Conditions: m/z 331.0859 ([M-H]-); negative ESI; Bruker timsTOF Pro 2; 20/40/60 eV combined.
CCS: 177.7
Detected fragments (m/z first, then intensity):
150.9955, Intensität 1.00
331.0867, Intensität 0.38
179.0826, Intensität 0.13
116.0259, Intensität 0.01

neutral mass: 332.0928
formula: C17H17ClN2O3
groups: amide, lactam, benzene ring, furan, aryl chloride
smiles: O=C1CCC(NC(=O)c2c(Cl)oc3ccccc23)C(C2CC2)N1
